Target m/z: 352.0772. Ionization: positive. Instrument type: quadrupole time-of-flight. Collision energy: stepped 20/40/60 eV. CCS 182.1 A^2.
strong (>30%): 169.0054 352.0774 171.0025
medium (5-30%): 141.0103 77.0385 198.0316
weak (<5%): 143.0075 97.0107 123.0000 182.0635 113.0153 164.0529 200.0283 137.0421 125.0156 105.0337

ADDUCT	[M+H]+
NEUTRAL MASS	351.0696
PRECURSOR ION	C17H19ClNO3S+
FRAGMENTS	198.0316 C9H9ClNO2+; 169.0054 C8H6ClO2+; 141.0103 C7H6ClO+; 97.0107 C5H5S+; 77.0385 C6H5+
DIAGNOSTIC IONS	77.0385 = phenyl
FORMULA	C17H18ClNO3S
RDBE	9
GROUPS	carboxylic acid; alcohol; tertiary amine; benzene ring; pyrrolidine; thiophene; aryl chloride
SMILES	O=C(O)c1ccc(Cl)c(CN2CC(CO)C(c3ccsc3)C2)c1
